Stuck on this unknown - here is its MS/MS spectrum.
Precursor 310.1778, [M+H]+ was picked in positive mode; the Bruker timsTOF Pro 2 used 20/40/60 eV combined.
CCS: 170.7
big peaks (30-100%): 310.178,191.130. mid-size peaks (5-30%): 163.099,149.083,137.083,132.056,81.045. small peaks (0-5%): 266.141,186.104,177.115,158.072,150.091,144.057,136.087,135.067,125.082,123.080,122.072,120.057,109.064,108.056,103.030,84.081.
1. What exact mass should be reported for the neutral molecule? 309.1702
2. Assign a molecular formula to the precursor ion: C16H20N7+
3. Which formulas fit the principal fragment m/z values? 191.130 C10H15N4+, 163.099 C8H11N4+, 149.083 C7H9N4+, 137.083 C6H9N4+, 81.045 C4H5N2+
4. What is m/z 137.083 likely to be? C6H9N4+
5. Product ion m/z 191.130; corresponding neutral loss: C6H5N3
6. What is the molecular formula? C16H19N7
7. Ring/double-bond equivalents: 11
8. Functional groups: nitrile; pyridine; pyrrolidine; pyrimidine
9. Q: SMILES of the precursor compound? CNc1cc(N2CCCC2CNc2cccc(C#N)n2)ncn1
